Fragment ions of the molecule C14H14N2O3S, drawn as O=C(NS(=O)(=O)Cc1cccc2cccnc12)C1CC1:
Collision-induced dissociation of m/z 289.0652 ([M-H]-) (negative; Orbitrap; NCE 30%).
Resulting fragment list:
Dominant: 146.9991, 41.9981, 79.9568 | Intermediate: 289.0656, 77.9650, 83.0372, 84.0450
